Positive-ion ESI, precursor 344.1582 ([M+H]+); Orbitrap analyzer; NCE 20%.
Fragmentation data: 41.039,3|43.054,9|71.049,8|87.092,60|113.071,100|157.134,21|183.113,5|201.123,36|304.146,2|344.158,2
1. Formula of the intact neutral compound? C16H20F3N3O2
2. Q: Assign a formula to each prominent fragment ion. 157.134 C8H17N2O+, 113.071 C5H9N2O+, 87.092 C4H11N2+
3. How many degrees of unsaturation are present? 7
4. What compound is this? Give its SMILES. CC(C)C(=O)N1CCN(C(=O)Nc2ccccc2C(F)(F)F)CC1
